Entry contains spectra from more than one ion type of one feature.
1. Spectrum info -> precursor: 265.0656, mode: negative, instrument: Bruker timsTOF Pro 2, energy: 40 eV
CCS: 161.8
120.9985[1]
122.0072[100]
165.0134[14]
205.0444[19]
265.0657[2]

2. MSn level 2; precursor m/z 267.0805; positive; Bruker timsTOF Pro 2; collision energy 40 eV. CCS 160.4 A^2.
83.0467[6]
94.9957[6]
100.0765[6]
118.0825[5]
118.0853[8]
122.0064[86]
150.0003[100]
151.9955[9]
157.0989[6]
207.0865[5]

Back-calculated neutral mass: 266.0729 from 265.0656 as [M-H]-; 266.0732 from 267.0805 as [M+H]+.
Which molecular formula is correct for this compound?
C12H14N2O3S
Fragment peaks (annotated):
from the [M-H]- precursor, 205.0444 C10H9N2OS-, 165.0134 C7H5N2OS-, 122.0072 C6H4NS-
Structure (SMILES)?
O=C(NCC1COCC1O)c1cc2sccc2[nH]1
Identified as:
rac-N-{[(3R,4R)-4-hydroxyoxolan-3-yl]methyl}-4H-thieno[3,2-b]pyrrole-5-carboxamide
